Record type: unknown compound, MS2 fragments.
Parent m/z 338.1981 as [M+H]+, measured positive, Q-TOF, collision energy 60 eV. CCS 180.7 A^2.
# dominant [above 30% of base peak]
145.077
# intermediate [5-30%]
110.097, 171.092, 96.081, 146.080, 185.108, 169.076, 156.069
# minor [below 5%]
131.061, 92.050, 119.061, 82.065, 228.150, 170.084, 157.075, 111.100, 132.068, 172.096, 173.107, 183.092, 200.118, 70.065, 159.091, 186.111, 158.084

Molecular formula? C19H23N5O. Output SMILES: CC(c1nc(C2CC2)no1)N1CCCC(c2nc3ccccc3[nH]2)C1. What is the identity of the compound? 2-{1-[1-(3-cyclopropyl-1,2,4-oxadiazol-5-yl)ethyl]piperidin-3-yl}-1H-1,3-benzodiazole.
